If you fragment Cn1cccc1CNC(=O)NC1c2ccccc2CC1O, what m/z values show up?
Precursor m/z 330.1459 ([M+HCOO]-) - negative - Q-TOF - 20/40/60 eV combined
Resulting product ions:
MAJOR, > 30 %: m/z 130.066 [C9H8N-] 266.129 [C16H16N3O-] 284.140 [C16H18N3O2-]
MODERATE, 5–30 %: m/z 148.077 [C9H10NO-]
MINOR, ≤ 5 %: m/z 256.145 [C15H18N3O-] 174.056 [C10H8NO2-]
